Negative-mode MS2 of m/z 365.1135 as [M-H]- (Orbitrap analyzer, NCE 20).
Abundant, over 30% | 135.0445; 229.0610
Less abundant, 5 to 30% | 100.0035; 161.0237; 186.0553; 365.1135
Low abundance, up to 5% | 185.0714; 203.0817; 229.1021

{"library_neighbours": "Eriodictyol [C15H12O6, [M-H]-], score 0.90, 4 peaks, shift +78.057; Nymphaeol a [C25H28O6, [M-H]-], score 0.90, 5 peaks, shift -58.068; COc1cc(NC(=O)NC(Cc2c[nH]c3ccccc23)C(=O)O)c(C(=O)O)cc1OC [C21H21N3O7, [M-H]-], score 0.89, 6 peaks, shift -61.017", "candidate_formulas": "C15H19ClN6O3 (+0.2 ppm), C8H25Cl2N8O2P (-2.0 ppm), C20H18N2O5 (-2.2 ppm), C11H23ClF3N4O2P (+2.3 ppm); 57 CHNOPSFCl formulas within 5 ppm", "formula": "C20H18N2O5", "smiles": "O=C(C=Cc1ccc(O)c(O)c1)NC(Cc1c[nH]c2ccccc12)C(=O)O", "name": "N-Caffeoyltryptophan", "main_genus": "Coffea"}
